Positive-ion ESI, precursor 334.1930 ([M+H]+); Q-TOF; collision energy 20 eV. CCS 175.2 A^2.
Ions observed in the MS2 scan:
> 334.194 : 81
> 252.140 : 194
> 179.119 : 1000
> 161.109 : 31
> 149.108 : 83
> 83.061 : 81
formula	C18H24FN3O2
smiles	COc1cccc(CNC(c2nccn2C)C2CCOCC2)c1F
name	[(2-fluoro-3-methoxyphenyl)methyl][(1-methyl-1H-imidazol-2-yl)(oxan-4-yl)methyl]amine
